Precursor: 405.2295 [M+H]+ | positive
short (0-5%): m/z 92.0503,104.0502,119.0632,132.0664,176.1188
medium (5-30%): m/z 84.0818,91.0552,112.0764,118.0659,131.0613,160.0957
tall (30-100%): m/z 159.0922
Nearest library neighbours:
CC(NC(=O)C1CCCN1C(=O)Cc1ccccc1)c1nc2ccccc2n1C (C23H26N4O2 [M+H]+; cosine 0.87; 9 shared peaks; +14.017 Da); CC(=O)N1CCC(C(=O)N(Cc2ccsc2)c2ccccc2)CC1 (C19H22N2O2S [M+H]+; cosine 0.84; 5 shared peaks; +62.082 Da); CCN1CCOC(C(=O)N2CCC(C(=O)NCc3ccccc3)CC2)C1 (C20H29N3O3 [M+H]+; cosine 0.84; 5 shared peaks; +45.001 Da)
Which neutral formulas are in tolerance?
C24H28N4O2 (+2.5 ppm), C16H29F5N4O2 (+2.9 ppm), C14H26F2N10O2 (+3.5 ppm), C13H28N10O5 (-5.4 ppm), C17H33FN6S2 (+7.4 ppm); 79 CHNOPSFCl formulas within 10 ppm
Which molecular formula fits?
C24H28N4O2
Give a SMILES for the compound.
CCn1c(CNC(=O)C2CCCN(C(=O)Cc3ccccc3)C2)nc2ccccc21
Which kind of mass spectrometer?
Bruker timsTOF Pro 2
CE:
60 eV
CCS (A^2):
190.1
